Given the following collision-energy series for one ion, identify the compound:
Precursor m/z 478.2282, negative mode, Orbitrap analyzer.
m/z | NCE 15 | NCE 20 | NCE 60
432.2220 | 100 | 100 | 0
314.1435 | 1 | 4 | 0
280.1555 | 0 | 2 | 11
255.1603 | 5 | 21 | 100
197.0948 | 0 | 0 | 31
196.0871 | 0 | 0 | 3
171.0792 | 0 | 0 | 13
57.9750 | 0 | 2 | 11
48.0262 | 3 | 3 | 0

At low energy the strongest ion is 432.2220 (C25H30N5S-), but at high energy 255.1603 (C15H19N4-) outgrows it.
Precursor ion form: [M+HCOO]-
Can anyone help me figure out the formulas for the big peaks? 432.2220 C25H30N5S-, 255.1603 C15H19N4-, 57.9750 CNS-
What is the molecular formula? C25H31N5S
Q: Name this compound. 3-[4-METHYL-2-(4-METHYLPIPERAZIN-1-YL)QUINOLIN-6-YL]-1-[2-(3-METHYLPHENYL)ETHYL]THIOUREA
Molecular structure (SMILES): Cc1cccc(CCNC(=S)Nc2ccc3nc(N4CCN(C)CC4)cc(C)c3c2)c1
